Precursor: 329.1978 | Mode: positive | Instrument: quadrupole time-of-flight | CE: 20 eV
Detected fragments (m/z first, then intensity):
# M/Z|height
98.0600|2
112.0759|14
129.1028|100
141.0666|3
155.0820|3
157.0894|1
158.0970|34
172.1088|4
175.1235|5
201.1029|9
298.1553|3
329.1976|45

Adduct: [M+H]+
Anyone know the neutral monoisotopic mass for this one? 328.1899
Formula, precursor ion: C18H25N4O2+
Exercise: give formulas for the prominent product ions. 201.1029 C12H13N2O+, 175.1235 C11H15N2+, 158.0970 C11H12N+, 129.1028 C6H13N2O+, 112.0759 C6H10NO+
Give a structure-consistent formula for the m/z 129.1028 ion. C6H13N2O+
Which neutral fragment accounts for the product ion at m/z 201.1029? C6H12N2O
Give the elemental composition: C18H24N4O2
Index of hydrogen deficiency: 9
What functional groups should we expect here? lactam, urea, benzene ring, indole
Please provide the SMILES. Cc1cccc2c(CCNC(=O)NC3CCC(=O)N(C)C3)c[nH]c12
